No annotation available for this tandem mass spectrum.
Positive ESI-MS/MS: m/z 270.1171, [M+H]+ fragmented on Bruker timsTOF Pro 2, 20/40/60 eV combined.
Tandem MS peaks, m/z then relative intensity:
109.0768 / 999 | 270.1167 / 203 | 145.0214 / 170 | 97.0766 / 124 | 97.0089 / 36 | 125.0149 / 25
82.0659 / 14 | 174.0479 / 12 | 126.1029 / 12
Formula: C11H13F2N5O
Smiles: Cc1n[nH]c(C)c1CNC(=O)c1cc(C(F)F)[nH]n1
Name: 5-(difluoromethyl)-N-[(3,5-dimethyl-1H-pyrazol-4-yl)methyl]-1H-pyrazole-3-carboxamide
